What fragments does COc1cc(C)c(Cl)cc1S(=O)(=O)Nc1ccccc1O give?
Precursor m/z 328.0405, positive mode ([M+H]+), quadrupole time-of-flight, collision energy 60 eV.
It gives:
109.053 100
80.050 25
108.045 6
125.016 4
CCS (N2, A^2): 167.4
